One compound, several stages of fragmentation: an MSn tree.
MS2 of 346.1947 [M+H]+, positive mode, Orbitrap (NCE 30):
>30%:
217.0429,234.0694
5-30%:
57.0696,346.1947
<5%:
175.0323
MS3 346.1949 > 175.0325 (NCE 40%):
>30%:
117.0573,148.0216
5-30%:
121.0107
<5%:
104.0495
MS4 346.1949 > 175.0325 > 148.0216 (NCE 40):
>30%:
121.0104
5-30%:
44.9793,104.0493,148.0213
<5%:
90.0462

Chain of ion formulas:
C19H28N3OS+ -(C10H21NO)-> C9H7N2S+ -(CHN)-> C8H6NS+
FORMULA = C19H27N3OS
SMILES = CC(C)(C)CC(C)(C)NC(=O)CSc1ncc(-c2ccccc2)[nH]1
